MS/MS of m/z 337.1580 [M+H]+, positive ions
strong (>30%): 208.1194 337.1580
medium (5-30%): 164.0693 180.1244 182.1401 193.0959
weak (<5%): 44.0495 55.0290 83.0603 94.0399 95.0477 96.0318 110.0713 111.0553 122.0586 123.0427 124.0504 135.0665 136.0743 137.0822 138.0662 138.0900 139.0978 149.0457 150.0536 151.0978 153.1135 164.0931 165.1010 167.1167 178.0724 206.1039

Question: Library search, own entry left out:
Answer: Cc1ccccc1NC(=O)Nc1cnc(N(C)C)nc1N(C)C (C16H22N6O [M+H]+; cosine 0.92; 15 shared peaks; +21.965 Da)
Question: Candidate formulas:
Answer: C11H23F3N2O6 (-0.3 ppm), C15H18F2N6O (-0.9 ppm), C7H20ClF3N10 (-1.7 ppm), C17H22ClFN4 (-2.9 ppm); 24 CHNOPSFCl formulas within 5 ppm
Question: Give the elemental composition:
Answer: C15H18F2N6O
Question: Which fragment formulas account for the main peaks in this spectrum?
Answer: 208.1194 C9H14N5O+; 193.0959 C8H11N5O+; 182.1401 C8H16N5+; 180.1244 C8H14N5+; 164.0693 C7H8N4O+
Question: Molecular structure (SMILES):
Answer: CN(C)c1ncc(NC(=O)Nc2cc(F)cc(F)c2)c(N(C)C)n1
Question: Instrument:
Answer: Orbitrap ID-X, MSn scans merged into one pseudo-MS2
Question: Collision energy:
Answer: merged NCE 20/30/40/45/60
